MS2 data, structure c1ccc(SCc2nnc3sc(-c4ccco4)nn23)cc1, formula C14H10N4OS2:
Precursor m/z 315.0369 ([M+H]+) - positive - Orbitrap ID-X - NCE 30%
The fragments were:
83.990 84
105.033 2
110.990 3
205.018 100 C8H5N4OS+
206.025 23 C8H6N4OS+
315.037 8 C14H11N4OS2+
